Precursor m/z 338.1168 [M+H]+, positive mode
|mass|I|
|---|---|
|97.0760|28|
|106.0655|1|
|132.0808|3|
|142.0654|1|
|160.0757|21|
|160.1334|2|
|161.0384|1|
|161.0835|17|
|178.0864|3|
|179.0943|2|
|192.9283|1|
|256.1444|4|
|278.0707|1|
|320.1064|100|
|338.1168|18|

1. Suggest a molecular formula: C15H19N3O4S
2. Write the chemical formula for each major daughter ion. 320.1064 C15H18N3O3S+, 161.0835 C10H11NO+, 160.0757 C10H10NO+, 97.0760 C5H9N2+
3. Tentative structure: Cc1cnn(C)c1S(=O)(=O)Nc1ccc(CCCC(=O)O)cc1
4. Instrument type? Orbitrap ID-X
5. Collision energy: 20% (normalized)
